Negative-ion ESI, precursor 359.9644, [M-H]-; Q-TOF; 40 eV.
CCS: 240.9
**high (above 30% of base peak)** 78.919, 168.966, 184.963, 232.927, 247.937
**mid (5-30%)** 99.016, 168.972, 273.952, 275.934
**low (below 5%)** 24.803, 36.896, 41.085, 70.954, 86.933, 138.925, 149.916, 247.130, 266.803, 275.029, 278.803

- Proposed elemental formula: C11H12BrN3O4S
- Structure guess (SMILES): Cc1cc(S(=O)(=O)NCCc2nc(=O)o[nH]2)ccc1Br
